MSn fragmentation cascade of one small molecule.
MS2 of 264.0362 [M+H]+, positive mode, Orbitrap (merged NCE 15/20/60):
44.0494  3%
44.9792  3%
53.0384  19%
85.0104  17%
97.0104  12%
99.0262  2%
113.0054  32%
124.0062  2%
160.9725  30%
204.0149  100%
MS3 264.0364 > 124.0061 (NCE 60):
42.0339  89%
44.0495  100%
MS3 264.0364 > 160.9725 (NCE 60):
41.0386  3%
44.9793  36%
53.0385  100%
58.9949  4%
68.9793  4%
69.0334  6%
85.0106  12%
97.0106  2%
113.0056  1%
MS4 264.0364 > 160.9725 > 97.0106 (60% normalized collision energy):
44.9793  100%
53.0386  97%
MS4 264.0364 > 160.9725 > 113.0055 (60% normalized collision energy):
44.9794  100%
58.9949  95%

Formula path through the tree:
C9H14NO4S2+ -(C7H8OS)-> C2H6NO3S+
C9H14NO4S2+ -(C4H9NO2)-> C5H5O2S2+ -(O2S)-> C5H5S+
C9H14NO4S2+ -(C4H9NO2)-> C5H5O2S2+ -(OS)-> C5H5OS+
1. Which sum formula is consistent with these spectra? C9H13NO4S2
2. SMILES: Cc1ccc(S(=O)(=O)N(C)CCC(=O)O)s1
